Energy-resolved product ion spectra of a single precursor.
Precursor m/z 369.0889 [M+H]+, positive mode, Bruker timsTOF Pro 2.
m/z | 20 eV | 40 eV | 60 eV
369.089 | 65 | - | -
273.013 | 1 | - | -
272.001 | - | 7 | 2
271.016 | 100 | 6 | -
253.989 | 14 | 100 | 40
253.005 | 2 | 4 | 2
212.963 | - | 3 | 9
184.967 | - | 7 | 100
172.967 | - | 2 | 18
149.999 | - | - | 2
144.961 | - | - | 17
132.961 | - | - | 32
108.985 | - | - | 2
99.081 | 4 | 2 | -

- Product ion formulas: 271.016 C10H9Cl2N4O+, 253.989 C10H6Cl2N3O+, 144.961 C6H3Cl2+
- So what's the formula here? C16H18Cl2N4O2
- Assigned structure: CCC1(NC(=O)c2nc(C)n(-c3c(Cl)cccc3Cl)n2)CCOC1
